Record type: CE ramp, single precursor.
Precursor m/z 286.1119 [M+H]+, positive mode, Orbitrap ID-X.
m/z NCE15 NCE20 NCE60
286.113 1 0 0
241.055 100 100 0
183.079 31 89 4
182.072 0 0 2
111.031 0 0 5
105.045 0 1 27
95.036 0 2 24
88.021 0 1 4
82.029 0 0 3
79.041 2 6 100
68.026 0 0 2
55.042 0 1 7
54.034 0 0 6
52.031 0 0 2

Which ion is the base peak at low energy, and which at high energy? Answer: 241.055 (C12H9N4S+) and 79.041 (C5H5N+), respectively.
Key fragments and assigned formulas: 241.055 C12H9N4S+, 183.079 C11H9N3+, 105.045 C6H5N2+, 79.041 C5H5N+. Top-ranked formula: C14H15N5S. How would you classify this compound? Organoheterocyclic compounds > Pyridines and derivatives. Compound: Dp44mT. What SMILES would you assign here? N(NC(=S)N(C)C)=C(c1ccccn1)c1ccccn1.
